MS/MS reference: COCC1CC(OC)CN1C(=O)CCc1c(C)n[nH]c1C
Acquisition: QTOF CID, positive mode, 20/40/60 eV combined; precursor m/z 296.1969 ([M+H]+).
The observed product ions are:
MAJOR (over 30%): 109.076 / 146.118 / 296.197. MODERATE (5 to 30%): 80.050 / 82.066 / 114.092 / 156.102 / 264.171. MINOR (up to 5%): 68.050 / 71.050.
